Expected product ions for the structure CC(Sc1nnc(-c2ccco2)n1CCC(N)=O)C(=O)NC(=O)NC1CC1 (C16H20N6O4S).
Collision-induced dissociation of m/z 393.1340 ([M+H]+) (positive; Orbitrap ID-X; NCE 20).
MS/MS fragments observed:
peakList = [(336.076, 100.0, "C13H14N5O4S+"), (293.071, 20.6, "C12H13N4O3S+"), (265.039, 2.5, "C10H9N4O3S+"), (155.082, 9.0, "C7H11N2O2+"), (72.044, 6.7, "C3H6NO+")]
